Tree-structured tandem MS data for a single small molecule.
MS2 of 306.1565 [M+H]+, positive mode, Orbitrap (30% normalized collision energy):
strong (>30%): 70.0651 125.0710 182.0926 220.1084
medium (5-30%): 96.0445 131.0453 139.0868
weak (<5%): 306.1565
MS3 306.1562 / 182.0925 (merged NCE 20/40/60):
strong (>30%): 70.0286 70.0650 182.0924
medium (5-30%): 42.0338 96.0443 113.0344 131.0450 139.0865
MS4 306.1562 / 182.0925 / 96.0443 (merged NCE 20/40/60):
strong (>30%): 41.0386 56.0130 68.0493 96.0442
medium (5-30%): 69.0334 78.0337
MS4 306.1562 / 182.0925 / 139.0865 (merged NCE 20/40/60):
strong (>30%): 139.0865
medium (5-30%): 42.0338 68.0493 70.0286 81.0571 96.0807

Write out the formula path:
C14H20N5O3+, minus C6H8N2O gives C8H12N3O2+, minus C3H6N2O gives C5H6NO+
C14H20N5O3+, minus C6H8N2O gives C8H12N3O2+, minus CHNO gives C7H11N2O+
1. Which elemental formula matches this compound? C14H19N5O3
2. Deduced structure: Cc1cc(C)nc(OC2CCN(C(=O)N3CCNC3=O)C2)n1
